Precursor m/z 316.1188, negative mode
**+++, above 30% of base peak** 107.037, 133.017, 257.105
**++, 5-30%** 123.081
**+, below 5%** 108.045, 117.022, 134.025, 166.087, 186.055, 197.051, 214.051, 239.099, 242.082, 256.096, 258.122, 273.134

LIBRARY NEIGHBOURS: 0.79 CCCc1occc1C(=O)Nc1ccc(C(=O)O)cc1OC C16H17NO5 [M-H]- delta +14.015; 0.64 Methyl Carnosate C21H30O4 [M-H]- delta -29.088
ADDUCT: [M-H]-
FORMULA: C17H19NO5
FRAGMENTS: 257.105 C15H15NO3-, 214.051 C12H8NO3-, 166.087 C9H12NO2-, 133.017 C7H3NO2-, 123.081 C8H11O-
RDBE: 9
GROUPS: carboxylic acid, amide, methoxy, benzene ring, furan
SMILES: COc1cc(C(=O)O)ccc1NC(=O)c1cc(C(C)C)oc1C
INSTRUMENT: Bruker timsTOF Pro 2
COLLISION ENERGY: 40 eV
CCS: 269.6
